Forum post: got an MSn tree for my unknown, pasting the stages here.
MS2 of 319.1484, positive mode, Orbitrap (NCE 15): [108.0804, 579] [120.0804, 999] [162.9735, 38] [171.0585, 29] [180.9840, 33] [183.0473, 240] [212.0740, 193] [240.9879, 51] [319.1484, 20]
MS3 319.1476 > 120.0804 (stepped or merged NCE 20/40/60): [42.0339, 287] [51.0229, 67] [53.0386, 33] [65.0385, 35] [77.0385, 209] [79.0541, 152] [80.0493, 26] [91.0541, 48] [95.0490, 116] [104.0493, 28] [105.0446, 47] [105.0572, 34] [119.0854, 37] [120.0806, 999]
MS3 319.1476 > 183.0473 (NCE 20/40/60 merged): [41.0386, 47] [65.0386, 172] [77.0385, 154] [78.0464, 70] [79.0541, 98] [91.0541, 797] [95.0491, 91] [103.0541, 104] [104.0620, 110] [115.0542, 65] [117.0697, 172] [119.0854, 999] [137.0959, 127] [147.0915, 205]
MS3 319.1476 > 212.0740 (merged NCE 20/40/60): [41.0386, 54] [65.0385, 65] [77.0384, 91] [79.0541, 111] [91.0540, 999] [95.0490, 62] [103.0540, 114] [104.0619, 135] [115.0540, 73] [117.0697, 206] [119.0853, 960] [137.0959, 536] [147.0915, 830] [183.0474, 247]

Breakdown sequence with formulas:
C17H23N2O2S+ -(C9H13NO2S)-> C8H10N+
C17H23N2O2S+ -(C8H12N2)-> C9H11O2S+
C17H23N2O2S+ -(C7H9N)-> C10H14NO2S+
- Fragmented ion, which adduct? [M+H-H2O]+
- Chemical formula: C17H24N2O3S
- Give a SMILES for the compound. Cc1cc(C)c(S(=O)(=O)NCCC(O)c2cccn2C)cc1C
